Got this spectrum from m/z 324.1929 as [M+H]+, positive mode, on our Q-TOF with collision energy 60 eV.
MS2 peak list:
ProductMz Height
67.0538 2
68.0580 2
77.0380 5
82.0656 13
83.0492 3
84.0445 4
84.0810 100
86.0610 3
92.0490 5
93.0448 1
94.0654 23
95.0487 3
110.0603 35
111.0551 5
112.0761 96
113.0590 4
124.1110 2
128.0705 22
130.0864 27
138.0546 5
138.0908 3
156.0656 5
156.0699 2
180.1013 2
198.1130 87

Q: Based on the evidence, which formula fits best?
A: C16H25N3O4
Q: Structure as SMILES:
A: CC(C)(C)c1noc(CCCC(=O)N2CCC(C(=O)O)CC2)n1
Q: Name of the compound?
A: 1-[4-(3-tert-butyl-1,2,4-oxadiazol-5-yl)butanoyl]piperidine-4-carboxylic acid
